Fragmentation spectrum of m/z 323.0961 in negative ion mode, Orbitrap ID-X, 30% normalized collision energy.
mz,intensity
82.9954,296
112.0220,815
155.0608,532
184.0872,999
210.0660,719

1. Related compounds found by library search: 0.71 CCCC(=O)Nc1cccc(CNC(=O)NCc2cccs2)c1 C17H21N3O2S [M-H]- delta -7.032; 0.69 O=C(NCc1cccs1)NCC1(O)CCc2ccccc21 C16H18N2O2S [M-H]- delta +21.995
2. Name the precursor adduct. [M-H]-
3. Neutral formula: C17H16N4OS
4. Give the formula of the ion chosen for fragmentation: C17H15N4OS-
5. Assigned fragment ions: 210.0660 C12H8N3O-; 184.0872 C11H10N3-; 155.0608 C10H7N2-; 112.0220 C5H6NS-; 82.9954 C4H3S-
6. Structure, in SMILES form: O=C(NCc1cccs1)NCc1cccnc1-c1cccnc1
